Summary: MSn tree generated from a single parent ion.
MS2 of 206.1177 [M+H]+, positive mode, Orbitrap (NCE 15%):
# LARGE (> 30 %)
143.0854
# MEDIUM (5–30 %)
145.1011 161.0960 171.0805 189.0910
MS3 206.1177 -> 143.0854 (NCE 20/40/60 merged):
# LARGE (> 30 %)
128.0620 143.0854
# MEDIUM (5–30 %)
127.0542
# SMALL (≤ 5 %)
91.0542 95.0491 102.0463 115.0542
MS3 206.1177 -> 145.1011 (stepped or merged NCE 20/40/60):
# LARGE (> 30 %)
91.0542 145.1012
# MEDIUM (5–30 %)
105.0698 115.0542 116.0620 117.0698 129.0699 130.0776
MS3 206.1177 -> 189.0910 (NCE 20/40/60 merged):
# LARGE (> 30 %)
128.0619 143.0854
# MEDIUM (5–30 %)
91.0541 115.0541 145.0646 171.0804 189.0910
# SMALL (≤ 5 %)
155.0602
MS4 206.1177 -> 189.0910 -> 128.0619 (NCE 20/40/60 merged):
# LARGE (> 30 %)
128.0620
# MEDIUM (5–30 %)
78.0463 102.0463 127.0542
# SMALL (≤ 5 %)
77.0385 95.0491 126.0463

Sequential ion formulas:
C12H16NO2+ -(CH5NO2)-> C11H11+
C12H16NO2+ -(CH3NO2)-> C11H13+
C12H16NO2+ -(H3N)-> C12H13O2+ -(C2H5O2)-> C10H8+
- Deduce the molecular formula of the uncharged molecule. C12H15NO2
- Proposed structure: NC1(C(=O)O)CCCCc2ccccc21
